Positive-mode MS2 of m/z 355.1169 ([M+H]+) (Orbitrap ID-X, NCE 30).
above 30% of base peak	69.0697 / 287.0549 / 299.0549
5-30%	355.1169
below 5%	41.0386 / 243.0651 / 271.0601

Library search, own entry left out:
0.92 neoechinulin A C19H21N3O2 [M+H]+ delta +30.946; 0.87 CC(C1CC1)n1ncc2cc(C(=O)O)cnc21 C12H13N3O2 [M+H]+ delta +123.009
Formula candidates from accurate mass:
C8H18F4N6O3S (-0.3 ppm), C13H21ClF2N4OS (+1.0 ppm), C20H18O6 (-2.0 ppm), C12H20ClFN4O5 (-2.8 ppm), C18H18ClF3N2 (-4.1 ppm); 51 CHNOPSFCl formulas within 5 ppm
Top-ranked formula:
C20H18O6
Can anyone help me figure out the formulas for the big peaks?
299.0549 C16H11O6+, 287.0549 C15H11O6+, 271.0601 C15H11O5+, 69.0697 C5H9+
From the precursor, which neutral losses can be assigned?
C4H8 (butene) to 299.0549, C5H8 (isoprene (C5H8)) to 287.0549
Which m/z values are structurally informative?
69.0697 = prenyl cation
Chemical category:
Phenylpropanoids and polyketides / Isoflavonoids
Where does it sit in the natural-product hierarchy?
Shikimates and Phenylpropanoids > Isoflavonoids
What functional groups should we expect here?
phenol, benzene ring, prenyl
Translate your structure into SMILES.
CC(C)=CCc1cc(-c2coc3cc(O)cc(O)c3c2=O)cc(O)c1O
Putative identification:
Glycyrrhisoflavone
Natural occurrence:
Glycyrrhiza uralensis, Glycyrrhiza inflata
